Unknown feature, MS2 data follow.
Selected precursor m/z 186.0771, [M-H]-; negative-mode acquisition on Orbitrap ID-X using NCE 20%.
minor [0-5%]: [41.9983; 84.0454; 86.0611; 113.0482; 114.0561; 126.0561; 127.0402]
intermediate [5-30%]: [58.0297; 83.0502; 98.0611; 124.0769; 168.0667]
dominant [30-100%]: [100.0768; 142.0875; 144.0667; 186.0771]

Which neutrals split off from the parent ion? H2O (water) to 168.0667; C2H2O (ketene) to 144.0667; CO2 (carbon dioxide) to 142.0875
What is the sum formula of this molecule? C8H13NO4
SMILES: CC(=O)NC(C)C(=O)CCC(=O)O
Substance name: Alaremycin 2
